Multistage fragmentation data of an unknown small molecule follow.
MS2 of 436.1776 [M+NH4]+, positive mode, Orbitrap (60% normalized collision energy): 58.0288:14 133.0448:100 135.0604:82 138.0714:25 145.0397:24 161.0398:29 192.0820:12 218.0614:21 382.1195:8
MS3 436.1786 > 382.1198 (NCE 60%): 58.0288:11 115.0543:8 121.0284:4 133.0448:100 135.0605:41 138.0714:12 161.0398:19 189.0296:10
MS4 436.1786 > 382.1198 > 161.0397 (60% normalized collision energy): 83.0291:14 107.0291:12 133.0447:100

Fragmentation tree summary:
C23H23FN5O3+ -(FH7N2)-> C23H16N3O3+
Question: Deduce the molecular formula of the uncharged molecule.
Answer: C23H19FN4O3
Question: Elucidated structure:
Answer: C#CCNC(=O)c1cccc(-c2noc(C3CC(=O)N(C)C3c3ccc(F)cc3)n2)c1
